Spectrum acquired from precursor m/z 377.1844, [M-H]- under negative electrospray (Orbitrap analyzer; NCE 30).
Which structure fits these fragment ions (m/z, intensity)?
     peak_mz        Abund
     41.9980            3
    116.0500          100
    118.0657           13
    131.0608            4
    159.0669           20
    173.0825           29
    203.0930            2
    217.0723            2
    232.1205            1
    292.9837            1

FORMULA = C19H22N8O
SMILES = Cc1ccc(-c2nnn(CC(=O)NC3CCCN(c4cccnn4)C3)n2)cc1
